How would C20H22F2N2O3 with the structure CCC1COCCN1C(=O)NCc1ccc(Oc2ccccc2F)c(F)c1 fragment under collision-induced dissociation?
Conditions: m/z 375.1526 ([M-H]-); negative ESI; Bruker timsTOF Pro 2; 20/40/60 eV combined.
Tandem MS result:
strong [>30%]: 375.1530, 260.0534
medium [5-30%]: 232.0583, 205.0470, 114.0915, 111.0249
weak [<5%]: 165.0344, 165.0226, 164.0158, 136.0195
